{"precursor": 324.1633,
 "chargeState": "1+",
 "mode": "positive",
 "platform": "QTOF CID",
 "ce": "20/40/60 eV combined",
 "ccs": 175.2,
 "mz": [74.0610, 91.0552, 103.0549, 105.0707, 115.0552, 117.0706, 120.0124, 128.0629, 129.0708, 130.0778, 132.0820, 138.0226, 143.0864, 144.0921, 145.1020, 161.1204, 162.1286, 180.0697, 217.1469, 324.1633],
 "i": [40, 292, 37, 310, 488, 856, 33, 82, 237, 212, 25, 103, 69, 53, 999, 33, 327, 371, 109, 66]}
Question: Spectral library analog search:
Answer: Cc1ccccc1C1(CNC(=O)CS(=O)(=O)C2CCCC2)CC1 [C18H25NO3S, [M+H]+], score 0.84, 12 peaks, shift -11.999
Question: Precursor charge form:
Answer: [M+H]+
Question: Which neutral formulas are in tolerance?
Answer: C10H25N7OS2 (-0.5 ppm), C17H25NO3S (+1.6 ppm), C13H21N7OS (+9.9 ppm); 28 CHNOPSFCl formulas within 10 ppm
Question: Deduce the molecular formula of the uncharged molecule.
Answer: C17H25NO3S
Question: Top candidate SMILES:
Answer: Cc1ccccc1C1(CNC(=O)C(C)S(=O)(=O)C(C)C)CC1
